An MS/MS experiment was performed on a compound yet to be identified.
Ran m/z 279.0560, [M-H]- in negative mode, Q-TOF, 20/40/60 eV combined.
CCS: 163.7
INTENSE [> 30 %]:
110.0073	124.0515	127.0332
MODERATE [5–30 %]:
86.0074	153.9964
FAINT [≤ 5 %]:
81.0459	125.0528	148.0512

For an [M-H]- ion, the uncharged species has mass 279.0560 + 1.0073 = 280.0633 Da.
45 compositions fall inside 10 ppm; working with C11H12N4O3S (+0.9 ppm; RDBE 8).
Identify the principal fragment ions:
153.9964 C6H4NO2S-, loss of C5H7N3O
127.0332 C5H7N2S-, loss of C6H4N2O3
124.0515 C5H6N3O-, loss of C6H5NO2S
110.0073 C5H4NS-, loss of C6H7N3O3
86.0074 C3H4NS-, loss of C8H7N3O3
Conclusion: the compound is Cc1cc(C(=O)NCCc2nc(C(=O)O)cs2)n[nH]1, formula C11H12N4O3S.
